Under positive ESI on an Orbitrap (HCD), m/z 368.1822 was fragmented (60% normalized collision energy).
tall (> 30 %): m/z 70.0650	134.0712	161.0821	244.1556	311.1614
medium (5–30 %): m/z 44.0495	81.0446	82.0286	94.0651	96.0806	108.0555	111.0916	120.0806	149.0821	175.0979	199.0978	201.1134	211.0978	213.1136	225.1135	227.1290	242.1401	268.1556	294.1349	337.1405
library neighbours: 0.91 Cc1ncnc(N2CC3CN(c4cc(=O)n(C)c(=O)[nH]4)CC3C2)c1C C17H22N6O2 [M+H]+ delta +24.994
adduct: [M+H]+
candidate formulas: C14H26FN3O7 (-1.5 ppm), C10H22F5N7O2 (-1.6 ppm), C18H21N7O2 (-2.0 ppm), C15H27F2N3O3S (+2.2 ppm), C20H30ClNOS (+3.4 ppm); 28 CHNOPSFCl formulas within 5 ppm
formula: C18H21N7O2
diagnostic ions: 70.0650 = pyrrolinium (proline/pyrrolidine immonium)
smiles: C1C2CN(c3cc(=O)n(C)c(=O)[nH]3)CC2CN1c1nccn2nc(C)cc12
